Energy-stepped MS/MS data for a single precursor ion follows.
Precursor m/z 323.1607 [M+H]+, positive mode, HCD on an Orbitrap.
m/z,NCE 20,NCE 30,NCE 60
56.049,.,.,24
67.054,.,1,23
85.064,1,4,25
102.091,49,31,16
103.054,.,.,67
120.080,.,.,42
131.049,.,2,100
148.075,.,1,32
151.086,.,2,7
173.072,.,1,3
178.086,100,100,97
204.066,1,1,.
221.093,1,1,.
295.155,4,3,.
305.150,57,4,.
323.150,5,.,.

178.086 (C10H12NO2+) is most intense at low collision energy but is overtaken by 131.049 (C9H7O+) at high collision energy.
1. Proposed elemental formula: C16H22N2O5
2. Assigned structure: CC(O)(CNC(=O)NC1CCOCC1)c1ccc2c(c1)OCO2
